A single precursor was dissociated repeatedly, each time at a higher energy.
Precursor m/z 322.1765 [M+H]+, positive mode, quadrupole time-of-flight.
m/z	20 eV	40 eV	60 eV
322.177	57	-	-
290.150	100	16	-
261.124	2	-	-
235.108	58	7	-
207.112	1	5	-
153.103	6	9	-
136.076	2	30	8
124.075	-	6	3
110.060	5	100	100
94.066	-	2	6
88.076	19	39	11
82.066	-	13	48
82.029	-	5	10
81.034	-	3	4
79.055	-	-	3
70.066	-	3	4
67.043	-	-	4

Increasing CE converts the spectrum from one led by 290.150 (C15H20N3O3+) to one led by 110.060 (C6H8NO+).
FRAGMENTS: 290.150 C15H20N3O3+; 235.108 C12H15N2O3+; 136.076 C8H10NO+; 110.060 C6H8NO+; 88.076 C4H10NO+; 82.066 C5H8N+; 82.029 C4H4NO+
FORMULA: C16H23N3O4
SMILES: COCCN1CC(C(=O)N2CCCC2c2cc(C)no2)CC1=O
